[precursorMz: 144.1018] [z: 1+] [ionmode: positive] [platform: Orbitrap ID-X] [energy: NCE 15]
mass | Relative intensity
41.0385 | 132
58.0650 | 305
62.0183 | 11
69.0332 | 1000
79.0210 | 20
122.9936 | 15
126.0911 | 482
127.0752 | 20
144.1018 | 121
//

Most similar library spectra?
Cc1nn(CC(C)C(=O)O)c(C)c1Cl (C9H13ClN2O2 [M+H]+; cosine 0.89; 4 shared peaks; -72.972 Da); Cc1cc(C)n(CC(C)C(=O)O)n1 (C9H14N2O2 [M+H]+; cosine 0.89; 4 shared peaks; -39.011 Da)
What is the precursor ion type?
[M+H]+
Formula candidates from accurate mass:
C7H13NO2 (-0.7 ppm)
Which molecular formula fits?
C7H13NO2
Interpreted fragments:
126.0911 C7H12NO+, 69.0332 C4H5O+, 58.0650 C3H8N+, 41.0385 C3H5+
